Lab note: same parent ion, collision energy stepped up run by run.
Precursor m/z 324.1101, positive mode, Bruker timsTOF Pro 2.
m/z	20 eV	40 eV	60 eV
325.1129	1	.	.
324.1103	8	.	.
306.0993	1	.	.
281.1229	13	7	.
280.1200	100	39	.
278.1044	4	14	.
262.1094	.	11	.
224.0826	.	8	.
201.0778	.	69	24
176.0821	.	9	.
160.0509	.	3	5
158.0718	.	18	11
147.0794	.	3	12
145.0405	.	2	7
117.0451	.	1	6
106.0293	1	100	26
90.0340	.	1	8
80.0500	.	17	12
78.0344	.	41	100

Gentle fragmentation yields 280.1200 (C15H14N5O+) as the main ion, while stronger fragmentation makes 78.0344 (C5H4N+) the main ion.
1. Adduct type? [M+H]+
2. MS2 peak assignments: 280.1200 C15H14N5O+; 278.1044 C15H12N5O+; 262.1094 C15H12N5+; 201.0778 C10H9N4O+; 158.0718 C9H8N3+; 106.0293 C6H4NO+; 80.0500 C5H6N+; 78.0344 C5H4N+
3. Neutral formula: C16H13N5O3
4. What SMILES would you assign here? Cc1nc(-c2cccc(NC(=O)c3ccc(C(=O)O)nc3)c2)n[nH]1
